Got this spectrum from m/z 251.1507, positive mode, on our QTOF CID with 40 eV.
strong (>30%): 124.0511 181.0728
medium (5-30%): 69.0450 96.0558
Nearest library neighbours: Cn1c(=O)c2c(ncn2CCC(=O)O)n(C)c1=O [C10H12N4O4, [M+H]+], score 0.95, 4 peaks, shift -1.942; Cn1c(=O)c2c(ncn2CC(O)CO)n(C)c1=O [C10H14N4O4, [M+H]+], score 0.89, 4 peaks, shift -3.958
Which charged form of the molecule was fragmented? [M+H]+
State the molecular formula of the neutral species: C12H18N4O2
Q: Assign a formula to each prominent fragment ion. 181.0728 C7H9N4O2+
Assign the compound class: Imidazopyrimidines
Which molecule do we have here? Theophylline, 7-isopentyl-
In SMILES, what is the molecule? CC(C)CCn1cnc2c1c(=O)n(C)c(=O)n2C
